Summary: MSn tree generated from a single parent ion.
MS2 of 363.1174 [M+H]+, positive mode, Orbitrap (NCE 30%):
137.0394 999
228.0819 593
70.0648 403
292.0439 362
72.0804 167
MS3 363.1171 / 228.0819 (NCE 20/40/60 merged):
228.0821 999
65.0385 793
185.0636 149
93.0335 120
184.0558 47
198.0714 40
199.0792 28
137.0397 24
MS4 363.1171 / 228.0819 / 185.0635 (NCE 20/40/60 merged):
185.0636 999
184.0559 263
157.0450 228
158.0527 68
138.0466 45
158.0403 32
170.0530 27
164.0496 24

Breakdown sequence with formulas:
C18H20FN2O3S+, minus C4H9NO2S gives C14H11FNO+, minus C2H3O gives C12H8FN+
Formula: C18H19FN2O3S
Name: 4-fluoro-3-methyl-N-[4-(pyrrolidine-1-sulfonyl)phenyl]benzamide
Smiles: O=S(=O)(c1ccc(NC(=O)c2ccc(F)c(C)c2)cc1)N1CCCC1
